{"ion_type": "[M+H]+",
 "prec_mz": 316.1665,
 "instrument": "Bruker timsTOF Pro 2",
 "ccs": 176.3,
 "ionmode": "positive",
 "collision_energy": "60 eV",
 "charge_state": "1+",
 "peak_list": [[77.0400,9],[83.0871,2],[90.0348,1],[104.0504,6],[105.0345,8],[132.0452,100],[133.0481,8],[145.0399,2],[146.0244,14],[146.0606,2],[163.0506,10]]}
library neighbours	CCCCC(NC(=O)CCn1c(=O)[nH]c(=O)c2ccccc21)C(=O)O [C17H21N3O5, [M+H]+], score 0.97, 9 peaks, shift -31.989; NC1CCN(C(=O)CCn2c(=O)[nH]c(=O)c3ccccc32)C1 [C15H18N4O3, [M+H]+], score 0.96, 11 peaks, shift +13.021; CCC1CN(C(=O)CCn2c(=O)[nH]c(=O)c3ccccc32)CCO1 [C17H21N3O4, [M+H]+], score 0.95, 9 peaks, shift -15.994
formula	C17H21N3O3
smiles	CC1(C)CCCN1C(=O)CCn1c(=O)[nH]c(=O)c2ccccc21
